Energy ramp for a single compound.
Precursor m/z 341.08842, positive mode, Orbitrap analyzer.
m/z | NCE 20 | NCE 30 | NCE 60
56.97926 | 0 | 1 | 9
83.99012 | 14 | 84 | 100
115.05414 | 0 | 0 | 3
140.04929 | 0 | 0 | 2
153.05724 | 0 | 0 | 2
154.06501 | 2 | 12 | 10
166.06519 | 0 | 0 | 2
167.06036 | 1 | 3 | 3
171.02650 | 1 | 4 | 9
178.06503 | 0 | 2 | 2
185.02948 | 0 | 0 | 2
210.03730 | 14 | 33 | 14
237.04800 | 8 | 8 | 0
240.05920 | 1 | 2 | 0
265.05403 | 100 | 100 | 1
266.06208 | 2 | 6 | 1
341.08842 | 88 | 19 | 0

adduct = [M+H]+
fragments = 265.05403 C14H9N4S+
formula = C17H16N4S2
smiles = CCCSCc1nnc2sc(-c3cccc4ccccc34)nn12
